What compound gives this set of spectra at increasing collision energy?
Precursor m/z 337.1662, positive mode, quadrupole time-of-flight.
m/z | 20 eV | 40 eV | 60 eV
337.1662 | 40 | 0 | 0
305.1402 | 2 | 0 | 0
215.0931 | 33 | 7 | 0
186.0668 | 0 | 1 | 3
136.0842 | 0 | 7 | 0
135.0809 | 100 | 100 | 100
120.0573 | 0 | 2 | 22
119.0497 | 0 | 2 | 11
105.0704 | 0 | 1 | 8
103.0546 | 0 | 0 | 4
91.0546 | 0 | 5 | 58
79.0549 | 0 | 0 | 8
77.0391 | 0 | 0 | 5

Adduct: [M+H]+
Fragments: 215.0931 C11H11N4O+, 135.0809 C9H11O+, 119.0497 C8H7O+, 91.0546 C7H7+
Formula: C19H20N4O2
Smiles: COc1ccc(CNc2ccc(-c3nc(C)cc(=O)[nH]3)cn2)cc1C
Name: 2-(6-{[(4-methoxy-3-methylphenyl)methyl]amino}pyridin-3-yl)-6-methyl-3,4-dihydropyrimidin-4-one
